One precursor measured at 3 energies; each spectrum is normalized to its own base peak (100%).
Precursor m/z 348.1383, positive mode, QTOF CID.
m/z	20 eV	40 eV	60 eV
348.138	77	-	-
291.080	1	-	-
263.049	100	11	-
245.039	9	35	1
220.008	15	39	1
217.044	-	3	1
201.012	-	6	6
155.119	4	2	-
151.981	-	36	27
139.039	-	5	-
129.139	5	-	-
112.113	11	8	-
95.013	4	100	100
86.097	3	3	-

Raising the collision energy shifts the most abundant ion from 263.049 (C12H11N2O3S+) to 95.013 (C5H3O2+).
- Ionized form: [M+H]+
- Fragmentation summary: 263.049 C12H11N2O3S+; 245.039 C12H9N2O2S+; 220.008 C10H6NO3S+; 151.981 C6H2NO2S+; 112.113 C7H14N+; 95.013 C5H3O2+
- what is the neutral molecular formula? C17H21N3O3S
- What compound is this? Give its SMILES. CCN(CCNC(=O)c1sccc1NC(=O)c1ccoc1)C1CC1
